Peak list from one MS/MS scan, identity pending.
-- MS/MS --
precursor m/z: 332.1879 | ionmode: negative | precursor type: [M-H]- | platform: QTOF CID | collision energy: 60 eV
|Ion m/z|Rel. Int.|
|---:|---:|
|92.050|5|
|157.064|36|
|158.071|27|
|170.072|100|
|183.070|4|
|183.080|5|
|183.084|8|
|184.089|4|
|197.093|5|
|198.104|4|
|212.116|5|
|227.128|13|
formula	C20H23N5
smiles	c1ccc(-c2nc(C3CCCN(CCc4cccnc4)C3)n[nH]2)cc1
